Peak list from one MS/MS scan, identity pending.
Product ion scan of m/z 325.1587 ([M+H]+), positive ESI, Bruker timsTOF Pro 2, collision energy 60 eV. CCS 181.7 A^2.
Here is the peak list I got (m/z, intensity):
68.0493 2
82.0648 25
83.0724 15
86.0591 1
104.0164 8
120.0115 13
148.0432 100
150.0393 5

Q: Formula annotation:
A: C16H24N2O3S
Q: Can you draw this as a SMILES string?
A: Cc1cccc(C(C)C)c1NC(=O)CN1CCS(=O)(=O)CC1
